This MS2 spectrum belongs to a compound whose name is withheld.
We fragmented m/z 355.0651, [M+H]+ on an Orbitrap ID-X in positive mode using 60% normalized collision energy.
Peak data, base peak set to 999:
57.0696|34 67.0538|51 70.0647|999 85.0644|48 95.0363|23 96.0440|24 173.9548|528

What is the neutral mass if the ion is [M+H]+? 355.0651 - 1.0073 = 354.0578 Da.
Elemental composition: C15H19BrN2O3, -0.2 ppm, RDBE 7.
So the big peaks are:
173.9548 C5H5BrNO+, loss of C10H15NO2
85.0644 C5H9O+, loss of C10H11BrN2O2
70.0647 C4H8N+, loss of C11H12BrNO3; pyrrolinium (proline/pyrrolidine immonium)
67.0538 C5H7+, loss of C10H13BrN2O3
57.0696 C4H9+, loss of C11H11BrN2O3; butyl cation
Fragment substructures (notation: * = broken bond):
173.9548 *Oc1ccncc1Br
85.0644 *C1CCOCC1
70.0647 *C1CCN(*)C1
The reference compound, O=C(C1CCOCC1)N1CCC(Oc2ccncc2Br)C1, has the formula C15H19BrN2O3.
